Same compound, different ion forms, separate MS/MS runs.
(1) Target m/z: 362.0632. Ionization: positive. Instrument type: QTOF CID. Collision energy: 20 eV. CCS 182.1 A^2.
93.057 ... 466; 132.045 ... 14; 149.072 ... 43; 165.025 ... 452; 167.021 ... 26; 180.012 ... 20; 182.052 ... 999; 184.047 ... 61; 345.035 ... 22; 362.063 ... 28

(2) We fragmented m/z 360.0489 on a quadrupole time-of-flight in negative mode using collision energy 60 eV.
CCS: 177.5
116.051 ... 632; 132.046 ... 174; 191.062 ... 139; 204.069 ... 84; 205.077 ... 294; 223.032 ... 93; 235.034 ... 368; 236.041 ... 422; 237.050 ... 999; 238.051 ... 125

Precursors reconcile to 361.0559 from 362.0632 as [M+H]+; 361.0562 from 360.0489 as [M-H]-.
Suggest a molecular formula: C16H15N3O3S2
Assigned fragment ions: from the [M-H]- precursor, 237.050 C14H9N2S-, 235.034 C14H7N2S-, 116.051 C8H6N-
Structure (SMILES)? Cc1cc(C#N)ccc1S(=O)(=O)Nc1ccccc1SCC(N)=O
